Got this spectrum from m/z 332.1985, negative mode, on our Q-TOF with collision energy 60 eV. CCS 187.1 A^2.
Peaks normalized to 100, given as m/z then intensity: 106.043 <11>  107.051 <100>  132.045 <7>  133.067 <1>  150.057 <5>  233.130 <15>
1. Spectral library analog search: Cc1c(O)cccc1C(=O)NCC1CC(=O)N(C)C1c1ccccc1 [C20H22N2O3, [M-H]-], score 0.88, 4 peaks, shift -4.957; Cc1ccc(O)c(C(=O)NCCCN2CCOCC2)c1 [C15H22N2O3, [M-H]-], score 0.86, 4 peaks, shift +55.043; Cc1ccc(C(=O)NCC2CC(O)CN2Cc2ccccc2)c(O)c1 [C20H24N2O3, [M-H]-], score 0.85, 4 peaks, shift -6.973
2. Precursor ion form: [M-H]-
3. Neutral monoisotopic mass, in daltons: 333.2052
4. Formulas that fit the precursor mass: C11H27N9OS (-0.5 ppm), C18H27N3O3 (+1.6 ppm), C16H29F2N3S (+2.3 ppm), C13H28ClN7O (+4.2 ppm), C14H23N9O (+9.7 ppm); 18 CHNOPSFCl formulas within 10 ppm
5. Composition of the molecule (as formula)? C18H27N3O3
6. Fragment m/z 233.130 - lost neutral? C5H9NO
7. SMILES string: Cc1cccc(C(=O)NC2CCN(C(=O)NC(C)(C)C)CC2)c1O
